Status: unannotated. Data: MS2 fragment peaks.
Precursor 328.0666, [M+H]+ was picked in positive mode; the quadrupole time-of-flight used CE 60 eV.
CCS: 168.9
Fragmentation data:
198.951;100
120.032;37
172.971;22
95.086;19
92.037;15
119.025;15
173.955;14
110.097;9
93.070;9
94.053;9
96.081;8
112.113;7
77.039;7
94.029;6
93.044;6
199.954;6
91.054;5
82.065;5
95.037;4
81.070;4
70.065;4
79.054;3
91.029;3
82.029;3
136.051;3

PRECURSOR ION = C13H19BrN3O2+
FORMULA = C13H18BrN3O2
GROUPS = alcohol, urea, pyridine, aryl bromide
NAME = N-(3-bromopyridin-4-yl)-4-(hydroxymethyl)azepane-1-carboxamide
SMILES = O=C(Nc1ccncc1Br)N1CCCC(CO)CC1
